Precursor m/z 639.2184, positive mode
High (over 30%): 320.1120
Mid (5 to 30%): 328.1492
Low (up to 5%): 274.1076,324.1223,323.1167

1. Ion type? [2M+H]+
2. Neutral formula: C16H17NO6
3. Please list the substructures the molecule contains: carboxylic acid; amide; methoxy; benzene ring; morpholine; furan
4. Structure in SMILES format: COc1cccc2c(C)c(C(=O)N3CCOCC3C(=O)O)oc12
5. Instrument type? Bruker timsTOF Pro 2
6. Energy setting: 20 eV
7. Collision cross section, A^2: 234.3
